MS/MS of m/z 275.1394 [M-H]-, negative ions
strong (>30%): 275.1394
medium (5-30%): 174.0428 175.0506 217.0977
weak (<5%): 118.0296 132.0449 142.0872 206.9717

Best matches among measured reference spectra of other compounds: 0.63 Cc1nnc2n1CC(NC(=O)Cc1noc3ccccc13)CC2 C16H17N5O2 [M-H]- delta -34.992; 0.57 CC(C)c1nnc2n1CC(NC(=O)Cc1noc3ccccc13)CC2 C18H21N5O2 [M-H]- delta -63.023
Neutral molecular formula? C15H20N2O3
What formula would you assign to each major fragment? 217.0977 C12H13N2O2-, 175.0506 C9H7N2O2-, 174.0428 C9H6N2O2-
Molecular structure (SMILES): CC(C)(O)C(C)(C)NC(=O)Cc1noc2ccccc12
Instrument: Orbitrap ID-X
Which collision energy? 20% (normalized)
